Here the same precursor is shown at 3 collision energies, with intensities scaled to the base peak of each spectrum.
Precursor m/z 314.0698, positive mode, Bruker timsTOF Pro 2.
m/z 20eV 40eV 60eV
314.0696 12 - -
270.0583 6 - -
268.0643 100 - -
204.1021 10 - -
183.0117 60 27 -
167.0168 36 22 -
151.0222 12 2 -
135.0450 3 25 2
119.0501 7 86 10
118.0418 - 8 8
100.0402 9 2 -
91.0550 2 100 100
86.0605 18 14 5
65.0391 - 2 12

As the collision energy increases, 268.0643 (C12H14NO4S+) gives way to 91.0550 (C7H7+) as the dominant ion.
adduct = [M+H]+
formula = C13H15NO6S
smiles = O=C(O)C1CN(S(=O)(=O)c2cccc3c2OCC3)CCO1
name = 4-(2,3-dihydro-1-benzofuran-7-sulfonyl)morpholine-2-carboxylic acid
